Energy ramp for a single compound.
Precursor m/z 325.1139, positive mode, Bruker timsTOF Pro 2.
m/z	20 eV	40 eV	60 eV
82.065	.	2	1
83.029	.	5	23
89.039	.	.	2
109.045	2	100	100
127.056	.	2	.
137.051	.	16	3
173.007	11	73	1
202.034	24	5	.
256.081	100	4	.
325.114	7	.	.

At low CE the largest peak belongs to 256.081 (C12H15FNO2S+); by high CE, 109.045 (C7H6F+) is largest.
- What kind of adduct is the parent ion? [M+H]+
- So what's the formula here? C14H17FN4O2S
- Structural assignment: Cc1cc(S(=O)(=O)N2CCCC(n3ccnn3)C2)ccc1F
